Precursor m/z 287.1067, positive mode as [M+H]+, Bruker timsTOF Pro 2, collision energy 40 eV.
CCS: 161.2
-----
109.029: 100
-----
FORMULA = C12H18N2O4S
SMILES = o1ccc(C(=O)N2CCC(NS(C)(=O)=O)CC2)c1C
NAME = N-[1-(2-methylfuran-3-carbonyl)piperidin-4-yl]methanesulfonamide
